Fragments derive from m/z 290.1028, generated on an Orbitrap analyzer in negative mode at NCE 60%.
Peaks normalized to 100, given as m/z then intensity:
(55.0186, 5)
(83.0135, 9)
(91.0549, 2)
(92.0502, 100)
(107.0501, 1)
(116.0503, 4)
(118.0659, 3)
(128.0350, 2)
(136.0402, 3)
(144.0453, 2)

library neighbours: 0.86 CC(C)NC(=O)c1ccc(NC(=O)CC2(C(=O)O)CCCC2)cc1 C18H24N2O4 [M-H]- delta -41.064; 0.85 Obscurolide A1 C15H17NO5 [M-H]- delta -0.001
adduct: [M-H]-
neutral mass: 291.1107
candidate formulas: C10H18ClN5O3 (+0.9 ppm), C15H17NO5 (-2.0 ppm), C10H17F4NO4 (+2.4 ppm), C6H16F3N7OS (+4.0 ppm); 13 CHNOPSFCl formulas within 5 ppm
formula: C15H17NO5
class: Benzenoids > Benzene and substituted derivatives > Benzoic acids and derivatives
smiles: CC=CC(O)C1OC(=O)CC1Nc1ccc(C(=O)O)cc1
